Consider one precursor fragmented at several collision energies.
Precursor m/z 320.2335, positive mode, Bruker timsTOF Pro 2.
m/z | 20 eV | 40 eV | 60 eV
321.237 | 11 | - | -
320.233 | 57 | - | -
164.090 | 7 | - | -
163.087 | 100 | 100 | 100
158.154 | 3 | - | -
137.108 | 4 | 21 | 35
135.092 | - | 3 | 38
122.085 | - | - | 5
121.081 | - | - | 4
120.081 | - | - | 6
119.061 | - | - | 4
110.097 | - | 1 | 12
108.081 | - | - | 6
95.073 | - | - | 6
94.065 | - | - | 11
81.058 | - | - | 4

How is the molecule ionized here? [M+H]+
Determine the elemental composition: C18H29N3O2
Suggested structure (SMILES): Cc1cc(C)c(NC(=O)NC(C)(CO)C2CCCCC2)c(C)n1
